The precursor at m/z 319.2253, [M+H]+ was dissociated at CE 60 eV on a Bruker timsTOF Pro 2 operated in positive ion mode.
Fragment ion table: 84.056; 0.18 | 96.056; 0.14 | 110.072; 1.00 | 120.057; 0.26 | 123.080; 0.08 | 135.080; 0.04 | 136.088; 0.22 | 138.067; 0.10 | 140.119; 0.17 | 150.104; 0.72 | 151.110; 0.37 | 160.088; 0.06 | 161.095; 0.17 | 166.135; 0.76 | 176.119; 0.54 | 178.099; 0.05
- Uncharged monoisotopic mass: 318.2168
- formula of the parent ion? C16H27N6O+
- So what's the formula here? C16H26N6O
- Rings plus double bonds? 7
- Proposed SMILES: CC(C(=O)Nc1cc(C(C)(C)C)nn1C(C)(C)C)n1cncn1
